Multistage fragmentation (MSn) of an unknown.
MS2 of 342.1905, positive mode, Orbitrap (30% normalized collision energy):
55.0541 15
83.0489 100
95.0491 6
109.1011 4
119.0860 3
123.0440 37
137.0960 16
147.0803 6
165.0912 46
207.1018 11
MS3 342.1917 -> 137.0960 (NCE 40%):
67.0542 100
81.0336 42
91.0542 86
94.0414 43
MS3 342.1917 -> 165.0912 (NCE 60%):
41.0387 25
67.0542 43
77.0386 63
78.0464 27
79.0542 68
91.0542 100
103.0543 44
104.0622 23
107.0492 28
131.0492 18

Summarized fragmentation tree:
C17H28NO6+ -(C8H15NO5)-> C9H13O+
C17H28NO6+ -(C7H15NO4)-> C10H13O2+
Adduct: [M+NH4]+
Molecular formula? C17H24O6
Ontology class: Prenol lipids / Monoterpenoids
Suggested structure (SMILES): C1(C(C)C)C(OC(=O)C(C)=CC)C=C(CO)C(=O)C1OC(C)=O
